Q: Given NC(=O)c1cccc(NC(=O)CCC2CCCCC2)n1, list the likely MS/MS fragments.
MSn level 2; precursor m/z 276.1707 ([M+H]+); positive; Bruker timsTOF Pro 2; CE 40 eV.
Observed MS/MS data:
{(69.0707, 2)(C5H9+) (77.0393, 3)(C6H5+) (79.0550, 11)(C6H7+) (91.0550, 2)(C7H7+) (93.0454, 100)(C5H5N2+) (95.0613, 2)(C5H7N2+) (95.0862, 5)(C7H11+) (111.0561, 2) (121.0402, 45)(C6H5N2O+) (121.1018, 30)(C9H13+) (123.0560, 5)(C6H7N2O+) (138.0667, 11)(C6H8N3O+)}
